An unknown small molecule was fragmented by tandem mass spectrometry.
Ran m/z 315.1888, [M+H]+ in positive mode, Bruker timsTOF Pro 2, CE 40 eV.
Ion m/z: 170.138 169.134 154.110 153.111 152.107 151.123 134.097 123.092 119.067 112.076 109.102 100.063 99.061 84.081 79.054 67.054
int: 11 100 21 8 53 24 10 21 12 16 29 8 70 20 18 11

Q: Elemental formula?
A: C16H24F2N2O2
Q: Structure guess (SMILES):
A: C1CC(c2noc(C3CCCC(F)(F)C3)n2)C(C(C)(C)C)O1
